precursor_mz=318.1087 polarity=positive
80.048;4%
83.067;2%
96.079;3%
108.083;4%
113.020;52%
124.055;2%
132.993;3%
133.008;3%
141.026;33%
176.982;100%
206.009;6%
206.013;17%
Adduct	[M+NH4]+
Neutral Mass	300.0744
Formula	C13H14F2N2O2S
Fragments	206.009 C7H6F2NO2S+; 176.982 C6H3F2O2S+; 113.020 C6H3F2+
Smiles	N#CCCN(CC1CC1)S(=O)(=O)c1cccc(F)c1F
Instrument	Bruker timsTOF Pro 2
Collision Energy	40 eV
Ccs	168.0
